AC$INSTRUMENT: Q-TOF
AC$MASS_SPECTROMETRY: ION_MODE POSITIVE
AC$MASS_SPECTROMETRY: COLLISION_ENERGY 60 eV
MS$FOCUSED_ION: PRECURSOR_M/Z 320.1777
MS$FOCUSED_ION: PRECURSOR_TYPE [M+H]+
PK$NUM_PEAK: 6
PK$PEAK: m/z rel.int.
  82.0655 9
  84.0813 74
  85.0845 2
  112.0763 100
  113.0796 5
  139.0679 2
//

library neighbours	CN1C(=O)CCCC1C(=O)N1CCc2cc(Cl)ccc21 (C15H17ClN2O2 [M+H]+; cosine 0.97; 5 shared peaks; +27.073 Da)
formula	C17H22FN3O2
smiles	N1(c2cccc(F)c2NC(=O)C2CCCC(=O)N2C)CCCC1
